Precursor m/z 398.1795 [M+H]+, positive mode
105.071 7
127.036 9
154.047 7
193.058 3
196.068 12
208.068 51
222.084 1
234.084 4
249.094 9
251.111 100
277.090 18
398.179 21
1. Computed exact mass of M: 397.1714
2. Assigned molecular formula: C21H21F2N5O
3. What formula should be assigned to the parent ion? C21H22F2N5O+
4. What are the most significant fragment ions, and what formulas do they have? 277.090 C13H11F2N4O+; 251.111 C12H13F2N4+; 249.094 C12H11F2N4+; 234.084 C12H10F2N3+; 208.068 C10H8F2N3+; 196.068 C9H8F2N3+; 127.036 C7H5F2+
5. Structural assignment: O=C(NCCc1ccccc1)N1CCn2c(Cc3cccc(F)c3F)nnc2C1
6. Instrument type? Bruker timsTOF Pro 2
7. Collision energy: 40 eV
8. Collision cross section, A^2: 187.8
